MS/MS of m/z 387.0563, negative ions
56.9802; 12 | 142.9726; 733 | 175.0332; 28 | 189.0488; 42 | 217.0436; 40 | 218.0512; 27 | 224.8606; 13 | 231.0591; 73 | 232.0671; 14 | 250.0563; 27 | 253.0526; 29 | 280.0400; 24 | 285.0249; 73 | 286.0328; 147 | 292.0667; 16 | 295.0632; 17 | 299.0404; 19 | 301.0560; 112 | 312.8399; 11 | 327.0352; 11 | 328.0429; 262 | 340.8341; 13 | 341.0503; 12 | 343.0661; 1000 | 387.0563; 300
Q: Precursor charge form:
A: [M-H]-
Q: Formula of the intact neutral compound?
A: C19H17ClN2O3S
Q: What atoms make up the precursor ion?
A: C19H16ClN2O3S-
Q: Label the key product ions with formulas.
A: 343.0661 C18H16ClN2OS-; 328.0429 C17H13ClN2OS-; 301.0560 C16H14ClN2S-; 285.0249 C15H10ClN2S-; 231.0591 C12H11N2OS-; 217.0436 C11H9N2OS-; 189.0488 C10H9N2S-; 142.9726 C6H4ClS-
Q: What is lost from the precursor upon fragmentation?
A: CO2 (carbon dioxide) to 343.0661
Q: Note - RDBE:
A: 12
Q: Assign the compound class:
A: Indoles and derivatives / Indolyl carboxylic acids and derivatives
Q: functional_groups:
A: carboxylic acid, amide, benzene ring, indole, aryl chloride
Q: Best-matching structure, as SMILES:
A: CC(=O)Nc1cccc2c1c(Sc1ccc(Cl)cc1)c(C)n2CC(=O)O
Q: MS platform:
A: Orbitrap ID-X, MSn scans merged into one pseudo-MS2
Q: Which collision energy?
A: NCE 15/20/40/60 merged
